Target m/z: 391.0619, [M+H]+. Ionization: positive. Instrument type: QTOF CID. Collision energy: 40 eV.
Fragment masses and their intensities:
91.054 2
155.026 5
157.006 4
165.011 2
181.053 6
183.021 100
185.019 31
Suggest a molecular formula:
C19H16Cl2N2O3
Structure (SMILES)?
O=C(Cc1cc(Cl)c2c(c1)OCCO2)N(CC)c1ccc(C#N)c(Cl)c1
